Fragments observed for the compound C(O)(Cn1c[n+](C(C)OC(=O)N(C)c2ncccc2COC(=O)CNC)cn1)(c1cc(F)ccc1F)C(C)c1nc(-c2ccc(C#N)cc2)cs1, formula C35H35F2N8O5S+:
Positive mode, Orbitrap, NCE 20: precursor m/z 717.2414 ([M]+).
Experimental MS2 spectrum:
116.0700	28
121.0755	999	C7H9N2+
165.0653	461	C8H9N2O2+
191.0809	87
224.0620	28
236.1023	240
280.1286	52
334.0068	24
